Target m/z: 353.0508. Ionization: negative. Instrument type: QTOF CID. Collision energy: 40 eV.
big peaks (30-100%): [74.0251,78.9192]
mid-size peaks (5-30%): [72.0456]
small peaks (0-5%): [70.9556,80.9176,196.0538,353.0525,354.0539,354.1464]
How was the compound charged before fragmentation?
[M-H]-
Computed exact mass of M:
354.0579
Product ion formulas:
78.9192 Br-; 74.0251 C2H4NO2-; 72.0456 C3H6NO-
The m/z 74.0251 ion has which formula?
C2H4NO2-
The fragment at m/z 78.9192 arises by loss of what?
C15H18N2O3
Which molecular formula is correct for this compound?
C15H19BrN2O3
Groups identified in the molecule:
carboxylic acid, amide, tertiary amine, benzene ring, pyrrolidine, aryl bromide
Identify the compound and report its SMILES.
Cc1cc(C2CCCN2CC(=O)NCC(=O)O)ccc1Br
